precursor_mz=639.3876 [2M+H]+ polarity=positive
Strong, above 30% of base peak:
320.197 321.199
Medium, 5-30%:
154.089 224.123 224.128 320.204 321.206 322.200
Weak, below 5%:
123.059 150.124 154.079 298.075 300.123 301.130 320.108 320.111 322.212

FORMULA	C17H25N3O3
PRECURSOR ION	C34H51N6O6+
FRAGMENTS	320.197 C17H26N3O3+, 224.128 C12H18NO3+
SMILES	Cc1c(C2OCCC2C(=O)N2CC3(CCCOC3)C2)cnn1C
INSTRUMENT	Bruker timsTOF Pro 2
COLLISION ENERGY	stepped 20/40/60 eV
